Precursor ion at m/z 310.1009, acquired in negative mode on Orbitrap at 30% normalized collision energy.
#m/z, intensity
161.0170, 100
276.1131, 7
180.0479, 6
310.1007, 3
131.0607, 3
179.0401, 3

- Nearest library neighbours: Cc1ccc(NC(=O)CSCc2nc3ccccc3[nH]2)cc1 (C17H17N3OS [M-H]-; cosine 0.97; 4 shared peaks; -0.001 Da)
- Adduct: [M-H]-
- Exact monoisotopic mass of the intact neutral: 311.1092
- Formula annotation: C17H17N3OS
- Major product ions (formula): 180.0479 C9H10NOS-; 161.0170 C8H5N2S-
- Structure, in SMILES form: O=C(CSCc1nc2ccccc2[nH]1)NCc1ccccc1
